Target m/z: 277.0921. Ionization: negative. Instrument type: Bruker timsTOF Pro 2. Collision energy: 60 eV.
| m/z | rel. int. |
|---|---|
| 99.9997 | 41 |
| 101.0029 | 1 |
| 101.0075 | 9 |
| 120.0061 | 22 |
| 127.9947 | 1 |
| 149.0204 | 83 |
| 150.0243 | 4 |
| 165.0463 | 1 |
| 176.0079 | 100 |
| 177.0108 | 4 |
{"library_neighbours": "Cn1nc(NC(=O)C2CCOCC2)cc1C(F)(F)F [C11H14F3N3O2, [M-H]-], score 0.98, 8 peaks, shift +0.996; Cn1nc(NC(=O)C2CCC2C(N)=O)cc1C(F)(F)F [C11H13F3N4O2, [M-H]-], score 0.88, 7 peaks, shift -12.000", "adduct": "[M-H]-", "formula": "C10H13F3N4O2", "name": "2-acetamido-N-[1-methyl-5-(trifluoromethyl)-1H-pyrazol-3-yl]propanamide", "smiles": "CC(=O)NC(C)C(=O)Nc1cc(C(F)(F)F)n(C)n1"}
